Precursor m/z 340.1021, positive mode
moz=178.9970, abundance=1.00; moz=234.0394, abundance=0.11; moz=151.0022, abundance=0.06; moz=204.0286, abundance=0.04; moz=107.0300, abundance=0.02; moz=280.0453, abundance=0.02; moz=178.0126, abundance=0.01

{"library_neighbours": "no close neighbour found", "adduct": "[M+H]+", "formula": "C16H18FNO4S", "smiles": "Fc1ccc2sc(C(=O)NC(CCOC)C(=O)OCC)cc2c1", "name": "ethyl 2-[(5-fluoro-1-benzothiophen-2-yl)formamido]-4-methoxybutanoate", "instrument": "Bruker timsTOF Pro 2", "collision_energy": "40 eV", "ccs": "178.0"}
